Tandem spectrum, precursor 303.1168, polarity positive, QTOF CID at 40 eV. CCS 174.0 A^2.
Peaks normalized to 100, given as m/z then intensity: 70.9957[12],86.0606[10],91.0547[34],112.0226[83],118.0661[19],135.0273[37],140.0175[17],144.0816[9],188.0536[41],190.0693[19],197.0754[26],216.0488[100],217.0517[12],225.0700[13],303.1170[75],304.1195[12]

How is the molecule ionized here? [M+H]+. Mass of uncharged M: 302.1089. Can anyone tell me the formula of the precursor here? C16H19N2O2S+. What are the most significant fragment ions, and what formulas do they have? 216.0488 C12H10NOS+, 188.0536 C11H10NS+, 112.0226 C5H6NS+. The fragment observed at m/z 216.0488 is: C12H10NOS+. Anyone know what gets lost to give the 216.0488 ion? C4H9NO. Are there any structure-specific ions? 91.0547 = benzyl/tropylium. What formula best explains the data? C16H18N2O2S. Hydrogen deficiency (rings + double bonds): 9. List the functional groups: amide; alcohol; benzene ring; pyrrolidine; thiazole. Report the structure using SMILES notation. Cc1nc(Cc2ccccc2)sc1C(=O)N1CCC(O)C1.
